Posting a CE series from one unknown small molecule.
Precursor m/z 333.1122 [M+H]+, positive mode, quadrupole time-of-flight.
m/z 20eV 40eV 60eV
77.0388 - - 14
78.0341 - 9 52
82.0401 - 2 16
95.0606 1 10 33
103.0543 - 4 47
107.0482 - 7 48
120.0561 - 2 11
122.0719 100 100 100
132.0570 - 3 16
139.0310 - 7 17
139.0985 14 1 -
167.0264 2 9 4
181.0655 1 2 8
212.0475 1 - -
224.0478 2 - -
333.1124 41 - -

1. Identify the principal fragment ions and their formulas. 139.0985 C6H11N4+, 139.0310 C8H8Cl+, 122.0719 C6H8N3+, 120.0561 C6H6N3+, 107.0482 C7H7O+, 103.0543 C8H7+, 82.0401 C3H4N3+, 78.0341 C5H4N+
2. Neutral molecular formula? C16H17ClN4O2
3. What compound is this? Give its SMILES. c1cc2c(cc1Cl)CC(C(=O)NC1(c3nnc[nH]3)CCC1)CO2
